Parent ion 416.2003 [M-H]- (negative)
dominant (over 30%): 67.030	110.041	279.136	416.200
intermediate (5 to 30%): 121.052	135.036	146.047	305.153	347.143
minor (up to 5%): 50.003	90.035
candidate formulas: C23H24FN7 (-0.3 ppm), C17H32ClN7OS (-0.4 ppm), C13H31N5O10 (+1.2 ppm), C16H30F3N3O6 (-2.6 ppm); 51 CHNOPSFCl formulas within 5 ppm
formula: C23H24FN7
groups: aniline nitrogen; benzene ring; piperazine; pyrazole; pyrimidine; aryl fluoride
smiles: Cn1ncc2c(NCc3ccccc3)nc(N3CCN(c4ccc(F)cc4)CC3)nc21
instrument: Orbitrap ID-X, MSn scans merged into one pseudo-MS2
collision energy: merged NCE 20/40/45/60
